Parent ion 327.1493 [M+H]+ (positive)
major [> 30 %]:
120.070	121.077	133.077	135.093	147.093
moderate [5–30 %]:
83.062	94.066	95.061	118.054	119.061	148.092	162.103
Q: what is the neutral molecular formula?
C14H22N4O3S
Functional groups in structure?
lactam, sulfonamide, imidazole
Structure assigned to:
N-{[(2S,3R)-1-cyclopropyl-2-(1-methyl-1H-imidazol-2-yl)-6-oxopiperidin-3-yl]methyl}methanesulfonamide
Propose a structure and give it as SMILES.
Cn1ccnc1C1C(CNS(C)(=O)=O)CCC(=O)N1C1CC1
Instrument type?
Bruker timsTOF Pro 2
CE:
60 eV
Collision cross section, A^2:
170.5
